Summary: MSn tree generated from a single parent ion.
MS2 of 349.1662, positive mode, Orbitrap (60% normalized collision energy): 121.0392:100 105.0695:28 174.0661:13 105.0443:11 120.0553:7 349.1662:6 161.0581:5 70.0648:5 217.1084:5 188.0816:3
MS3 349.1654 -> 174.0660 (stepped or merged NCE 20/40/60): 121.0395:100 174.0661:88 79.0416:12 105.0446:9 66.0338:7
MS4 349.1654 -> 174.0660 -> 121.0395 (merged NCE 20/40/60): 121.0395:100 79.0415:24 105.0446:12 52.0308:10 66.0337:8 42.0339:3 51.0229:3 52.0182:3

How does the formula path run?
C20H21N4O2+ -(C11H13NO)-> C9H8N3O+ -(C3H3N)-> C6H5N2O+
1. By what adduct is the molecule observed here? [M+H]+
2. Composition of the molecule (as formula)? C20H20N4O2
3. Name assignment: 2-(2-METHYLPHENYL)-1-{3-[3-(PYRIDIN-4-YL)-1,2,4-OXADIAZOL-5-YL]PYRROLIDIN-1-YL}ETHAN-1-ONE
4. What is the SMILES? Cc1ccccc1CC(=O)N1CCC(c2nc(-c3ccncc3)no2)C1
